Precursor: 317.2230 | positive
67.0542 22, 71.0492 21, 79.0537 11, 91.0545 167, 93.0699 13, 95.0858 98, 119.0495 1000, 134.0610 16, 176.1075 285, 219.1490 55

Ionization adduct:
[M+H]+
Elemental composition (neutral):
C19H28N2O2
Write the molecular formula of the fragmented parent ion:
C19H29N2O2+
Fragmentation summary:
176.1075 C11H14NO+; 119.0495 C8H7O+; 91.0545 C7H7+
Substructure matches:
amide, secondary amine, benzene ring
What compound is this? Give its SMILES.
CCCNC(=O)c1cccc(CNC2CCOC3(CCC3)C2)c1
Instrument:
Bruker timsTOF Pro 2
Energy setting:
40 eV
CCS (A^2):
188.9
